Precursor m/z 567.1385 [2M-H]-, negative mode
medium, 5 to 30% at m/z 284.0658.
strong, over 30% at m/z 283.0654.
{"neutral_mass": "284.0728", "formula": "C13H14ClFN2O2", "instrument": "Bruker timsTOF Pro 2", "collision_energy": "20 eV", "ccs": "227.7"}
